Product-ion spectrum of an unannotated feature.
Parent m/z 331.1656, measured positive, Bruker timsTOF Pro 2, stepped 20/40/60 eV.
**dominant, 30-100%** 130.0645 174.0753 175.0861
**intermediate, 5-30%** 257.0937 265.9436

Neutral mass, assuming [M+H]+: 331.1656 - 1.0073 = 330.1583 Da.
49 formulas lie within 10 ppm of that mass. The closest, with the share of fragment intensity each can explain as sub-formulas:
C11H22N8O2S -1.0 ppm, 98%
C18H22N2O4 +1.1 ppm, 98%
C16H24F2N2OS +1.8 ppm, 98%
C12H23N6O3P +4.2 ppm, 98%
C11H19FN8O3 +5.8 ppm, 98%
Equal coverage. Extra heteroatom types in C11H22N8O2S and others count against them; C18H22N2O4 stands (+1.1 ppm, RDBE 9).
Identify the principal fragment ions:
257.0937 C14H13N2O3+, loss of C4H10O
175.0861 C10H11N2O+, loss of C8H12O3
130.0645 C9H8N+, loss of C9H15NO4
Cleaved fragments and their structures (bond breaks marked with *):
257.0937 *C(=O)CCC(=O)Nc1ccc(C)c(-c2ncco2)c1
175.0861 *Nc1ccc(C)c(-c2ncco2)c1
The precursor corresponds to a C18H22N2O4 species with structure Cc1ccc(NC(=O)CCC(=O)OC(C)(C)C)cc1-c1ncco1.
